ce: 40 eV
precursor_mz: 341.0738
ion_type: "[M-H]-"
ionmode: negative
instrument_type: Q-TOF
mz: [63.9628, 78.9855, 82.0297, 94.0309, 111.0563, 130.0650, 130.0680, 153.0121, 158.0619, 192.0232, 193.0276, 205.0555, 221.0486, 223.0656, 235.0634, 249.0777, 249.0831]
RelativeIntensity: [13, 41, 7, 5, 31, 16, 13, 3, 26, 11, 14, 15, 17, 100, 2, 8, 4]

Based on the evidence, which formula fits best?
C15H19ClN2O3S
What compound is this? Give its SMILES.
O=C(CN1CCS(=O)(=O)CC1)NC1(c2cccc(Cl)c2)CC1
